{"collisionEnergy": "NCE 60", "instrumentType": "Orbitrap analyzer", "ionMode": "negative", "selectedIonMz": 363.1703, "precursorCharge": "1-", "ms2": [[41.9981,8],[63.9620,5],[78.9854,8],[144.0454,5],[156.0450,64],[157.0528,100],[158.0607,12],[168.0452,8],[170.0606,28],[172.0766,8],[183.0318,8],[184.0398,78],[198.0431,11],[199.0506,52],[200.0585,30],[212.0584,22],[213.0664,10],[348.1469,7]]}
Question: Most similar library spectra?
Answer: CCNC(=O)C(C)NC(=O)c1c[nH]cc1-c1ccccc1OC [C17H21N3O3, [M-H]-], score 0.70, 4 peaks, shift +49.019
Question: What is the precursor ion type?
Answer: [M-H]-
Question: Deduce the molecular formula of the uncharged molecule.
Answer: C22H24N2O3
Question: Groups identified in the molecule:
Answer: amide; methoxy; benzene ring; indole
Question: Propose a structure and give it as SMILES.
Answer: CCOc1ccccc1CCNC(=O)C=Cc1c[nH]c2c(OC)cccc12
